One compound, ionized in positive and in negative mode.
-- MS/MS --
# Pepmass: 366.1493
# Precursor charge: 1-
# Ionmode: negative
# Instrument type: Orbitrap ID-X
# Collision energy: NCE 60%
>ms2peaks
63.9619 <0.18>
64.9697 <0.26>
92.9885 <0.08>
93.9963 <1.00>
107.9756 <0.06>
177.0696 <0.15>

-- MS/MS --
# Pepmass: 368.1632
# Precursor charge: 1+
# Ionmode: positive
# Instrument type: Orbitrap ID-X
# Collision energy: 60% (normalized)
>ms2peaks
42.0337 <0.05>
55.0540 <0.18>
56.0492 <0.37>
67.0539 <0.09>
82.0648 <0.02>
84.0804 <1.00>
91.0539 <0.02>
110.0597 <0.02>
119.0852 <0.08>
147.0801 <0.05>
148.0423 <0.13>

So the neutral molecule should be 367.1566 from 366.1493 as [M-H]-, 367.1559 from 368.1632 as [M+H]+.
Question: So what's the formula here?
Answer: C17H25N3O4S
Question: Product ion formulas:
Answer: from the [M-H]- precursor, 177.0696 C6H13N2O2S-, 93.9963 CH4NO2S-, 92.9885 CH3NO2S-, 64.9697 HO2S-, 63.9619 O2S-
Question: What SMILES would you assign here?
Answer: Cc1cccc2c1OCC(NC(=O)N1CCC(S(=O)(=O)NC)CC1)C2
